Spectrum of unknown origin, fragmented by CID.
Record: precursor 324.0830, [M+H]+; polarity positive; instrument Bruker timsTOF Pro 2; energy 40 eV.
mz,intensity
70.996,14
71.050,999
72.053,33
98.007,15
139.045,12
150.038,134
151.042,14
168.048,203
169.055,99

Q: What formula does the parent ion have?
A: C16H19ClNO2S+
Q: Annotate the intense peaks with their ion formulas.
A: 168.048 C8H10NOS+; 150.038 C8H8NS+; 71.050 C4H7O+
Q: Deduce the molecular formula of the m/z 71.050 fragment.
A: C4H7O+
Q: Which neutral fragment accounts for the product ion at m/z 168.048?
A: C8H9ClO
Q: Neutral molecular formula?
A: C16H18ClNO2S
Q: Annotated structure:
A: s1cc(COc2ccc(Cl)c(CC)c2)nc1C1CCCO1
